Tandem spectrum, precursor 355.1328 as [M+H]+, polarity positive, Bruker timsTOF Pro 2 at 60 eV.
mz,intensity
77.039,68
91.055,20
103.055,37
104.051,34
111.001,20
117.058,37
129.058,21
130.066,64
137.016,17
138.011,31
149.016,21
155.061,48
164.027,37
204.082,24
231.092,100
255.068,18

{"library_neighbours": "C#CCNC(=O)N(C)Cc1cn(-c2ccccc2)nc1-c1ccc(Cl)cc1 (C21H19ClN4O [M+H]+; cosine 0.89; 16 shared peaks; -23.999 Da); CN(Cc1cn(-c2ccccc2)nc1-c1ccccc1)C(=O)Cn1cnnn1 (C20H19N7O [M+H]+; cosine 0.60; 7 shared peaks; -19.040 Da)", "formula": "C19H19ClN4O", "precursor_ion": "C19H20ClN4O+", "fragments": "231.092 C16H11N2+; 155.061 C10H7N2+; 77.039 C6H5+", "diagnostic_ions": "77.039 = phenyl", "groups": "urea; benzene ring; pyrazole; aryl chloride", "smiles": "CNC(=O)N(C)Cc1cn(-c2ccccc2)nc1-c1ccc(Cl)cc1"}
